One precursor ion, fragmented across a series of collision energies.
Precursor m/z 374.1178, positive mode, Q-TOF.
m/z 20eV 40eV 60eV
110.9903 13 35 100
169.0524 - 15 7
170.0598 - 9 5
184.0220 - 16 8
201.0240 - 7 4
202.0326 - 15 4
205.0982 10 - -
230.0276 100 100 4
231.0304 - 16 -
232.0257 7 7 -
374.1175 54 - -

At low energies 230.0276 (C12H8NO2S+) dominates the spectrum; 110.9903 (C5H3OS+) does so at high energies.
1. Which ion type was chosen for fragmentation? [M+H]+
2. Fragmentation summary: 230.0276 C12H8NO2S+; 202.0326 C11H8NOS+; 184.0220 C11H6NS+; 110.9903 C5H3OS+
3. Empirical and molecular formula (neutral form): C18H19N3O4S
4. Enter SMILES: CNC(=O)C1CN(C(=O)c2cccc(NC(=O)c3cccs3)c2)CCO1
